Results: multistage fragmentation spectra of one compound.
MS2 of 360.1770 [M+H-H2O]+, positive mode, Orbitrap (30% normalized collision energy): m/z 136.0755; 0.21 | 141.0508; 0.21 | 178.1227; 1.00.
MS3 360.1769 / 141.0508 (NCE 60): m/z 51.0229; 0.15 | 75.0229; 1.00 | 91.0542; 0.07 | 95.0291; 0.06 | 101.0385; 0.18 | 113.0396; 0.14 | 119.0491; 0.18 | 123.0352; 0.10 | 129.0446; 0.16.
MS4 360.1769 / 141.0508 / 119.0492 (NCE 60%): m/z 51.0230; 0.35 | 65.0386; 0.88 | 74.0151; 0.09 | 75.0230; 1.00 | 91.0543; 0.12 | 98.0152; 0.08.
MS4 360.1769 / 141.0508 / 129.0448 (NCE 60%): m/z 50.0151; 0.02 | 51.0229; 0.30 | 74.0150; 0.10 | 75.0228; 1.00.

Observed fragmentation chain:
C21H24F2NO2+, minus C13H17NO2 gives C8H7F2+
- What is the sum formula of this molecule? C21H25F2NO3
- Enter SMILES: CC(C)Oc1ccc(C(O)CNC(=O)CC(C)c2ccc(F)cc2F)cc1
